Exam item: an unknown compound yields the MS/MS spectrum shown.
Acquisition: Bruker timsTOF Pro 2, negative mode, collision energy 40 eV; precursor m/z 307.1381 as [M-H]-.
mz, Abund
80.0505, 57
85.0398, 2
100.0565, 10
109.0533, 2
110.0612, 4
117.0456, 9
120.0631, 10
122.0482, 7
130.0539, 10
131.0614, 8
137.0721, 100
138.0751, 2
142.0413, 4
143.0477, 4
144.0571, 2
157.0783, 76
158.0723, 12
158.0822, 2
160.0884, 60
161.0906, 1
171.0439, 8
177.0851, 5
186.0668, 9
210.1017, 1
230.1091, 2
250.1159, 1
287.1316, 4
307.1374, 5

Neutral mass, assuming [M-H]-: 307.1381 + 1.0073 = 308.1454 Da.
Against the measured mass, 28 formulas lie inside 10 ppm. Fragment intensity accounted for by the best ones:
C10H16N10O2 -1.3 ppm, 73%
C15H18F2N4O +1.7 ppm, 96%
C12H19F3N4O2 -2.1 ppm, 67%
C10H21FN6O2S +7.5 ppm, 68%
C14H20N4O4 -10.0 ppm, 71%
m/z 100.0565 fits C5H7FN- from C15H18F2N4O but has no sub-formula in C10H16N10O2.
With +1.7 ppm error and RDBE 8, C15H18F2N4O fits the fragments better than the alternatives.
Proposed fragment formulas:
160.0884 C9H10N3-, loss of C6H7F2NO
158.0723 C9H8N3-, loss of C6H9F2NO
157.0783 C7H10FN2O-, loss of C8H7FN2
137.0721 C7H9N2O-, loss of C8H8F2N2
130.0539 C8H6N2-, loss of C7H11F2N2O
120.0631 C5H8F2N-, loss of C10H9N3O
117.0456 C7H5N2-, loss of C8H12F2N2O
100.0565 C5H7FN-, loss of C10H10FN3O
80.0505 C5H6N-, loss of C10H11F2N3O
This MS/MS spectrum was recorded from CN(Cc1nc2ccccc2[nH]1)C(=O)N1CCC(F)(F)CC1, which has the formula C15H18F2N4O.
